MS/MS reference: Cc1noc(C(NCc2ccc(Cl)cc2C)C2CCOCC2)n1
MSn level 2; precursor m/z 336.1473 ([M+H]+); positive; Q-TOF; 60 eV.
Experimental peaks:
mid: 77.040, 104.062 | high: 103.055, 139.031
CCS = 178.0
